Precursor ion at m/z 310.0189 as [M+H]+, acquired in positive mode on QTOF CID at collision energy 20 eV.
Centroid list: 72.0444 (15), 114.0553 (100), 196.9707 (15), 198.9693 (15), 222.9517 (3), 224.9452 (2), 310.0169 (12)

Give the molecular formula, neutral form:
C12H12BrN3O2
Elucidated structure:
CCNC(=O)Cc1nc(-c2cccc(Br)c2)no1
